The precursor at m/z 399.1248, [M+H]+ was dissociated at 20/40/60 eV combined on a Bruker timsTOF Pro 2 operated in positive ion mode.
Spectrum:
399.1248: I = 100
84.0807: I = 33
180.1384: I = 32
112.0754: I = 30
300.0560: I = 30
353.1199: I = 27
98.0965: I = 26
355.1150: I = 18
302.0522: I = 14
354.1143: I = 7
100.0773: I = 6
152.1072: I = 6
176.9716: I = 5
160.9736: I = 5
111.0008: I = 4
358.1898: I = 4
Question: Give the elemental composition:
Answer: C19H24Cl2N2O3
Question: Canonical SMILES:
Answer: O=C(O)C(c1cccc(Cl)c1Cl)N1CCC(CN2CCCCC2=O)CC1
